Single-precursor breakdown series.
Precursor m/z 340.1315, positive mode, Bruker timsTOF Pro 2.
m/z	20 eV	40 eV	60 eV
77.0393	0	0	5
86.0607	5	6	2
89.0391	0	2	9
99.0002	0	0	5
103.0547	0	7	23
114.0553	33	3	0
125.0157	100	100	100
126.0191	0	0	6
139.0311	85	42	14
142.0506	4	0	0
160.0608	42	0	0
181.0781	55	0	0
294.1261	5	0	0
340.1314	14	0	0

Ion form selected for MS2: [M+H]+
Major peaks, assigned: 181.0781 C11H14Cl+, 160.0608 C6H10NO4+, 125.0157 C7H6Cl+, 114.0553 C5H8NO2+
Give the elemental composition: C17H22ClNO4
Give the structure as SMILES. CCC(C)C(NC(=O)C1CCC(C(=O)O)O1)c1ccc(Cl)cc1
